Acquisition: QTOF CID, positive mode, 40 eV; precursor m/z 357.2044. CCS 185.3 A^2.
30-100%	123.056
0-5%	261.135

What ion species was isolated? [M+H]+
Formula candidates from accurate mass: C18H24N6O2 (+2.9 ppm), C14H29FN2O7 (+3.5 ppm), C20H30F2OS (-4.0 ppm), C10H29ClN10S (-4.1 ppm), C26H25F (+8.7 ppm); 48 CHNOPSFCl formulas within 10 ppm
Molecular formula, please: C18H24N6O2
Top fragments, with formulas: 123.056 C6H7N2O+
Substructure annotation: amide, pyrrolidine, pyrazole, pyrimidine
Annotated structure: Cc1c(C(=O)N2CCC(c3cc(O)nc(N4CCCC4)n3)C2)cnn1C
